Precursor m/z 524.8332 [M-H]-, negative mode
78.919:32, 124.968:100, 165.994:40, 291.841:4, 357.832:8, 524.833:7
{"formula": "C13H6Br2F6N2O2S", "fragments": "357.832 C8HBr2F3NO2-, 291.841 C7HBr2FNO-, 165.994 C5H3F3NS-, 78.919 Br-", "diagnostic_ions": "78.919 = bromide", "class": "Thiazoles", "smiles": "Cc1nc(C(F)(F)F)c(C(=O)Nc2c(Br)cc(OC(F)(F)F)cc2Br)s1", "name": "Thifluzamide", "instrument": "Orbitrap ID-X, MSn scans merged into one pseudo-MS2", "collision_energy": "stepped or merged NCE 20/30/40/60"}
